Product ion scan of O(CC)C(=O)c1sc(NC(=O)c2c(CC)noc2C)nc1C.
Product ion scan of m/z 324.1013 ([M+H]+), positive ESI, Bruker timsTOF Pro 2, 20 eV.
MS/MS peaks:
s, over 30%: 138.0554 [C7H8NO2+], 324.1022 [C14H18N3O4S+]
m, 5 to 30%: 96.0447 [C5H6NO+], 187.0543 [C7H11N2O2S+]
w, up to 5%: 68.0134, 306.0904 [C14H16N3O3S+]
Ion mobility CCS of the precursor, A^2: 176.8
